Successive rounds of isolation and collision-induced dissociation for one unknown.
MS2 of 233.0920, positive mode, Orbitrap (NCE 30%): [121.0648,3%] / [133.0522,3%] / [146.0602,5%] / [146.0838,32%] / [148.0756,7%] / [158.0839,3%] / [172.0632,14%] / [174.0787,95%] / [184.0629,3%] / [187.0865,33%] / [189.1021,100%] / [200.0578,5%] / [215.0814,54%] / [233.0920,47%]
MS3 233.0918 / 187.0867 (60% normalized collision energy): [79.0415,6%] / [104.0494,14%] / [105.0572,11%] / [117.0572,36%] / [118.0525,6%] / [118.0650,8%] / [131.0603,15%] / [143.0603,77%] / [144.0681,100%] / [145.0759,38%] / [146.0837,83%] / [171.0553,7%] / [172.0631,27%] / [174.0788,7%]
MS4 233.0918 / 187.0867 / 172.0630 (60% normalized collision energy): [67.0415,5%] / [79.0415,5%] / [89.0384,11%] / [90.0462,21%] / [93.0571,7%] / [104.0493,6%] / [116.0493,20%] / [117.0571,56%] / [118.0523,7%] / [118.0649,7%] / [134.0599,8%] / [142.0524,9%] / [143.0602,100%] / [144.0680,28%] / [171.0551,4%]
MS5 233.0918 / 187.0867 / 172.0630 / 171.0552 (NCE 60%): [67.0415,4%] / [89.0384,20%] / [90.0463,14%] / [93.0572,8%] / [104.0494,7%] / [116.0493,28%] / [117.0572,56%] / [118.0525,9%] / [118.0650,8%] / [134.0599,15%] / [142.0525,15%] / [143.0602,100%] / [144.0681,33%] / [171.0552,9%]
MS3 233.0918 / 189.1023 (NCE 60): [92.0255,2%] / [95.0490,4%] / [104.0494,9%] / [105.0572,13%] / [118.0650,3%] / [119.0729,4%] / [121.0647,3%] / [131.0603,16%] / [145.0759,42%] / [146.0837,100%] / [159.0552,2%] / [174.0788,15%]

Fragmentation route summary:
C12H13N2O3+, minus CH2O2 gives C11H11N2O+, minus CH3 gives C10H8N2O+, minus H gives C10H7N2O+
C12H13N2O3+, minus CO2 gives C11H13N2O+
{"adduct": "[M+H]+", "formula": "C12H12N2O3", "smiles": "COc1ccc(-n2nc(C(=O)O)cc2C)cc1", "name": "1-(4-methoxyphenyl)-5-methyl-1H-pyrazole-3-carboxylic acid"}
